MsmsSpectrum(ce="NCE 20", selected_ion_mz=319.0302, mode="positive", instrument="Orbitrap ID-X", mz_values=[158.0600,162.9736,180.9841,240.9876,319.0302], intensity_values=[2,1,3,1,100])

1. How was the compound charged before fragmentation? [M+H]+
2. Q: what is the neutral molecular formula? C15H11ClN2O2S
3. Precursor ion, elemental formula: C15H12ClN2O2S+
4. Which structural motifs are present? amide, pyridine, furan, thiophene, aryl chloride
5. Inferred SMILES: O=C(NCc1cncc(-c2ccoc2)c1)c1ccc(Cl)s1
